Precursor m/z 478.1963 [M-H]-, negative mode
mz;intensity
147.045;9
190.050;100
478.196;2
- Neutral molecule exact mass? 479.2020
- Possible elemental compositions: C16H35FN3O10P (-1.7 ppm), C21H41Cl2F2NS2 (+2.1 ppm), C16H35F2N5O5S2 (-2.5 ppm), C27H27F2N3O3 (+3.2 ppm), C17H40Cl2N5O2PS (+3.8 ppm); 115 CHNOPSFCl formulas within 5 ppm
- Empirical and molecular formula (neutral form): C27H27F2N3O3
- Annotated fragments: 190.050 C10H8NO3-, 147.045 C9H7O2-
- What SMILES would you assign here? O=C(O)C(Cc1ccccc1)NC(=O)N1CCN(C(c2ccc(F)cc2)c2ccc(F)cc2)CC1
- Which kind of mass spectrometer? Orbitrap ID-X
- Which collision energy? 20% (normalized)
